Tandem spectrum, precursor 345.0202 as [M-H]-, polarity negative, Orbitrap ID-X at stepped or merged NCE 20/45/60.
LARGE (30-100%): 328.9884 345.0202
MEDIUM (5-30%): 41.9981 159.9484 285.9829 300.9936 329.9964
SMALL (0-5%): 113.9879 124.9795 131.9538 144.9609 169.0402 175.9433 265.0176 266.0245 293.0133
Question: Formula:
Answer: C17H12Cl2N2O2
Question: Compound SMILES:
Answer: C(=O)(Nc1cccc2ncccc12)c1cc(Cl)c(OC)c(Cl)c1
Question: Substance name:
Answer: 3,5-dichloro-4-methoxy-N-(5-quinolinyl)benzamide
